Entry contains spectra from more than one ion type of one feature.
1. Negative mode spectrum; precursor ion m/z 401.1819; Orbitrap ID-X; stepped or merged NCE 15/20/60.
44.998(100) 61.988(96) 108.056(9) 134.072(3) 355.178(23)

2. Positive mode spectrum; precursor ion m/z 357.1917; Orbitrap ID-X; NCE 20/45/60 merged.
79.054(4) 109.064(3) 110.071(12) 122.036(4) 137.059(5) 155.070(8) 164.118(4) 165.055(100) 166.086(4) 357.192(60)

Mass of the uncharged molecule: 356.1837 from 401.1819 as [M+HCOO]-, 356.1844 from 357.1917 as [M+H]+.
FORMULA	C19H24N4O3
FRAGMENTS	from the [M+H]+ precursor, 166.086 C9H12NO2+, 165.055 C9H9O3+, 137.059 C8H9O2+, 110.071 C5H8N3+, 79.054 C6H7+
SMILES	COc1ccc(C(=O)N2CCC(Nc3ccnc(C)n3)CC2)cc1OC
